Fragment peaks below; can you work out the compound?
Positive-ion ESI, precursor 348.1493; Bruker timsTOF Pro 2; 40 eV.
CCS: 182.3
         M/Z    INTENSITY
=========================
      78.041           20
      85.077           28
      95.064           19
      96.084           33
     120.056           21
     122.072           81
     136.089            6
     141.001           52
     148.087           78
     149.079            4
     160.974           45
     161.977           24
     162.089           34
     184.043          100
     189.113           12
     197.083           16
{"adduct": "[M+H]+", "neutral_mass": "347.1416", "formula": "C16H21N5O2S", "rdbe": "9", "smiles": "O=S(=O)(NCCN1CCN(c2cnccn2)CC1)c1ccccc1"}
